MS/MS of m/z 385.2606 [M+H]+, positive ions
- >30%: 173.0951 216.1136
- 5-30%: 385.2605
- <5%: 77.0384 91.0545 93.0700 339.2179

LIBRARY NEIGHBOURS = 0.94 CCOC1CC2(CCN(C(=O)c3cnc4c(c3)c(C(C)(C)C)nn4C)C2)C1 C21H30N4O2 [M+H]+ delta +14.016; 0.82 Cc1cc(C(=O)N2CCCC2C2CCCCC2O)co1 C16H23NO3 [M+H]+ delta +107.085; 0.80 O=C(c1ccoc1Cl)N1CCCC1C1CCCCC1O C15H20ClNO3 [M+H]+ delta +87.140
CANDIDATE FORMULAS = C15H32N10S (+0.3 ppm), C22H32N4O2 (+2.1 ppm), C18H38ClFN2O3 (-5.7 ppm); 38 CHNOPSFCl formulas within 10 ppm
FORMULA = C22H32N4O2
FRAGMENTS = 216.1136 C12H14N3O+
SMILES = CCOC1CC(N(C)C(=O)c2cnc3c(c2)c(C(C)(C)C)nn3C)C12CCC2
INSTRUMENT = Bruker timsTOF Pro 2
COLLISION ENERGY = stepped 20/40/60 eV
CCS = 204.0
